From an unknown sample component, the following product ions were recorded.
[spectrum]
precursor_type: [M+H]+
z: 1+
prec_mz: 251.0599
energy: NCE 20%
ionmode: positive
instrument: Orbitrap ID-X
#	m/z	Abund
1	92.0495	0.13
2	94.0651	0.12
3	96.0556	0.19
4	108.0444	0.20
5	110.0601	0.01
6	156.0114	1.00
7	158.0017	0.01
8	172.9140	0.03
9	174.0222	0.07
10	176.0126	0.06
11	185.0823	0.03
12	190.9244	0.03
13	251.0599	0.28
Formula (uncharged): C10H10N4O2S. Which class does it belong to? Benzenoids > Benzene and substituted derivatives > Benzenesulfonamides. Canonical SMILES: Nc1ccc(S(=O)(=O)Nc2ncccn2)cc1. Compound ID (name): sulfadiazine.
